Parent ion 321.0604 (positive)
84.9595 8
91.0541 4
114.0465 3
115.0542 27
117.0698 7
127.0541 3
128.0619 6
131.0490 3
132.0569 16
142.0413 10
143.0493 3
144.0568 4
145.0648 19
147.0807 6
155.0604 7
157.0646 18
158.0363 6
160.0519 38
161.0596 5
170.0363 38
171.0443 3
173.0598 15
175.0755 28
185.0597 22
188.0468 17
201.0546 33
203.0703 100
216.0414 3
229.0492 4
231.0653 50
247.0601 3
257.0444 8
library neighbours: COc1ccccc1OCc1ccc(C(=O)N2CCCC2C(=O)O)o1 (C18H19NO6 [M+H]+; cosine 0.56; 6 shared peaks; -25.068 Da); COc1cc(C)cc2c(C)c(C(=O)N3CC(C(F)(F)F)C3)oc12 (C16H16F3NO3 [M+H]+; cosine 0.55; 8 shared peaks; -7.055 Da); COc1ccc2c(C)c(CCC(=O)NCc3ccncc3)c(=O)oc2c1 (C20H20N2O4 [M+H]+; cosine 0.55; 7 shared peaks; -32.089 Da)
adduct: [M+H]+
formula: C15H12O8
precursor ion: C15H13O8+
class: Benzenoids > Benzene and substituted derivatives > Benzoic acids and derivatives
smiles: COc1cc(O)c(C(=O)O)c(-c2c(C)cc(C(=O)O)oc2=O)c1
name: alternarian acid
instrument: Orbitrap ID-X
collision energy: NCE 60%
